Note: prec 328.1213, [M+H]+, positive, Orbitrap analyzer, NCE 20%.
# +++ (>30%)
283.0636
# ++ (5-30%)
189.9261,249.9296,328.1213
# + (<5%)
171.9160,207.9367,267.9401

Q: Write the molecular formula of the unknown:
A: C18H18ClN3O
Q: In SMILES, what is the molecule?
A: CCNCc1cc(Nc2ccnc3cc(Cl)ccc23)ccc1O
Q: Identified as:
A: desethylamodiaquine
